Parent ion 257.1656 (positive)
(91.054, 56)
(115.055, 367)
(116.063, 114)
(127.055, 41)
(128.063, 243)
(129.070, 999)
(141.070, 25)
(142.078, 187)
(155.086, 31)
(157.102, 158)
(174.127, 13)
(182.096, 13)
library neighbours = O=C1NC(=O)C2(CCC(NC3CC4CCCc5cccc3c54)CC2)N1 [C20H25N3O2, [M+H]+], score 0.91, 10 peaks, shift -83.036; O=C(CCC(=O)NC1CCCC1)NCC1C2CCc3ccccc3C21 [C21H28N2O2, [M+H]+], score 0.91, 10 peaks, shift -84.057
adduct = [M+H]+
formula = C16H20N2O
precursor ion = C16H21N2O+
fragments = 129.070 C10H9+, 128.063 C10H8+, 115.055 C9H7+
diagnostic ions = 91.054 = benzyl/tropylium
smiles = O=C(NCC1CC12CCc1ccccc12)NC1CC1
instrument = Bruker timsTOF Pro 2
collision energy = 40 eV
ccs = 156.5
